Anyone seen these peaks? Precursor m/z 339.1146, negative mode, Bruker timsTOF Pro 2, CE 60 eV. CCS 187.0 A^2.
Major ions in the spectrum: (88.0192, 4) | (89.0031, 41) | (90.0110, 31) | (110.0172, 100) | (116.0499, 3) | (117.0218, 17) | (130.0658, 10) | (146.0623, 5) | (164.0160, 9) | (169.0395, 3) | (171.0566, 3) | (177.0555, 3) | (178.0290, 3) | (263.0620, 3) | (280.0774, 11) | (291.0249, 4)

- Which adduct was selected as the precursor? [M-H]-
- Anyone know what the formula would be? C19H17FN2O3
- Top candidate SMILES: COc1cc(C(=O)NCc2cc3ccccc3n(C)c2=O)ccc1F
